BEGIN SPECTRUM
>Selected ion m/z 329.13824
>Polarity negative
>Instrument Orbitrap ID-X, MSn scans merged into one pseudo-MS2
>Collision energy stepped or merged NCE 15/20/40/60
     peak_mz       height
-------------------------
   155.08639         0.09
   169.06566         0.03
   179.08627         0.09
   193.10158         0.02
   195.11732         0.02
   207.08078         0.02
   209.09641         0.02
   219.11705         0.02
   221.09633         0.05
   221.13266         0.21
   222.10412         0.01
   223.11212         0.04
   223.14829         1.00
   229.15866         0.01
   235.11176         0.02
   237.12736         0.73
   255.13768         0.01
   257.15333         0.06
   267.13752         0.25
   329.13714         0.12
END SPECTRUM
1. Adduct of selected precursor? [M-H]-
2. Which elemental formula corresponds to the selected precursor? C19H21O5-
3. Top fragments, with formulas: 267.13752 C18H19O2-; 237.12736 C17H17O-; 223.14829 C17H19-
4. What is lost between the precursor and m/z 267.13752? CH2O3
5. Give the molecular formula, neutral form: C19H22O5
6. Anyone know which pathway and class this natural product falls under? Terpenoids > Diterpenoids
7. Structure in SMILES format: C=C1CC23CC1CCC2C1=CC2OC(=O)C(C)(C2O)C1C3C(=O)O
8. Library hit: 13-Deoxy-Isogibberellic acid
